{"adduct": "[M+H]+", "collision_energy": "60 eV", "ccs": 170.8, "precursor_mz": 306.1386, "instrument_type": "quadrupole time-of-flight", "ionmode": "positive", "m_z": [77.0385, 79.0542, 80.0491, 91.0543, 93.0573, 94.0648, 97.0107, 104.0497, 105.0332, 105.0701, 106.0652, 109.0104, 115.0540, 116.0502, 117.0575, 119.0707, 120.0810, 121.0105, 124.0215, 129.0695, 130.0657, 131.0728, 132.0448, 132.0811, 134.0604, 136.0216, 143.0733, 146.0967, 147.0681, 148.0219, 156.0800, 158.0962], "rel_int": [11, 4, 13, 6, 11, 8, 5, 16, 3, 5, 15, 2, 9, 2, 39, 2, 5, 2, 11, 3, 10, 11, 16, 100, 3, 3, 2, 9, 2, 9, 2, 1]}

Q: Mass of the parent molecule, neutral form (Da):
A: 305.1310
Q: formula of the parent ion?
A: C14H20N5OS+
Q: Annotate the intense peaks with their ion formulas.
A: 132.0811 C9H10N+, 132.0448 C8H6NO+, 117.0575 C8H7N+
Q: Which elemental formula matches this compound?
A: C14H19N5OS
Q: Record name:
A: N-[2-(butan-2-yl)phenyl]-2-[(1-methyl-1H-1,2,3,4-tetrazol-5-yl)sulfanyl]acetamide
Q: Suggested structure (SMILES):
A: CCC(C)c1ccccc1NC(=O)CSc1nnnn1C
